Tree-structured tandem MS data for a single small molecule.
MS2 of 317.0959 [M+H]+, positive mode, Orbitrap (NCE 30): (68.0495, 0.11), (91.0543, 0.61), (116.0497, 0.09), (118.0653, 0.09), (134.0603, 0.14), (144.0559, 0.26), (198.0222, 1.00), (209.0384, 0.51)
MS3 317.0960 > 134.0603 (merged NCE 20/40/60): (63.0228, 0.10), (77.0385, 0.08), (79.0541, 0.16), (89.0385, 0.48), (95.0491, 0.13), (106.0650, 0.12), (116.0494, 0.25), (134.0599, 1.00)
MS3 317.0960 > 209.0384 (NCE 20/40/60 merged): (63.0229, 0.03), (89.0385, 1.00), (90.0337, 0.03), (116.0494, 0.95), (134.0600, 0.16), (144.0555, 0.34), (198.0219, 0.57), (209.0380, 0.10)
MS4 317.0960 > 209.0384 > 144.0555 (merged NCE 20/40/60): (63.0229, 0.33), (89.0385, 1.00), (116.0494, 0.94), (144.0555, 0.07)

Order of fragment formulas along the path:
C16H17N2O3S+ -(C8H9NO2S)-> C8H8NO+
C16H17N2O3S+ -(C7H8O)-> C9H9N2O2S+
Formula: C16H16N2O3S
Smiles: Cc1cccc(S(=O)(=O)N2CC3C4C=CC(O4)C3C2)c1C#N
